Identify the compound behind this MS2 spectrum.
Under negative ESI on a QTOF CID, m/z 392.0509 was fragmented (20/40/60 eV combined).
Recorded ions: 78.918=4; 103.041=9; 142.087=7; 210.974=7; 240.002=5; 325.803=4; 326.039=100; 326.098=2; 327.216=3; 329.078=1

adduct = [M+HCOO]-
neutral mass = 347.0532
fragments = 326.039 C14H17BrNO3-; 240.002 C10H11BrNO-; 142.087 C7H12NO2-
diagnostic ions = 78.918 = bromide
formula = C14H19BrFNO3
rdbe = 5
smiles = CCOCC(=O)NCC(CO)Cc1cc(Br)ccc1F
